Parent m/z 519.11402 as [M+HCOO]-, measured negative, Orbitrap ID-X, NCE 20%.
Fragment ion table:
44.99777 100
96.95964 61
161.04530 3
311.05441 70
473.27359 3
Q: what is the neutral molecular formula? C23H22O11
SMILES: COc1c2c(cc3occ(-c4ccc(OC5OC(CO)C(O)C(O)C5O)cc4)c(=O)c13)OCO2
What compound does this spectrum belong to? 5-Methoxy-4'-(beta-D-glucopyranosyloxy)-6,7-(methylenedioxy)isoflavone
